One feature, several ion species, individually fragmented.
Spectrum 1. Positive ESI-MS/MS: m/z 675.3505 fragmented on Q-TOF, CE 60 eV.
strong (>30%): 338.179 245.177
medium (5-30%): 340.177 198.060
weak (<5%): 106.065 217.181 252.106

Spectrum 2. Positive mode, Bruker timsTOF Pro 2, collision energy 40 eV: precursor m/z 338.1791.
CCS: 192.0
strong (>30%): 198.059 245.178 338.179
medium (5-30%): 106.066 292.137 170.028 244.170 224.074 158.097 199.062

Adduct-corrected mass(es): 337.1716 from 675.3505 as [2M+H]+, 337.1718 from 338.1791 as [M+H]+.
Molecular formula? C18H27NO3S
Annotated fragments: from the [M+H]+ precursor, 292.137 C16H22NO2S+; 245.178 C16H23NO+; 198.059 C9H12NO2S+; 170.028 C7H8NO2S+; 106.066 C7H8N+
Assigned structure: CCS(=O)(=O)c1ccc(N2CCC(C3CCOCC3)CC2)cc1
